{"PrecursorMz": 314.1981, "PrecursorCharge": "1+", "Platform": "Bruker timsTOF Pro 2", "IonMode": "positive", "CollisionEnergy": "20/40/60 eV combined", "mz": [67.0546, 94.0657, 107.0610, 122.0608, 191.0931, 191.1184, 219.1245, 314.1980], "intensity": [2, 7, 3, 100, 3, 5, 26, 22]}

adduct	[M+H]+
formula	C17H23N5O
fragments	219.1245 C11H15N4O+; 191.1184 C11H15N2O+; 122.0608 C7H8NO+; 94.0657 C6H8N+
smiles	Cc1ccc(C(=O)N2CCC(N(C)Cc3ncccn3)C2)n1C
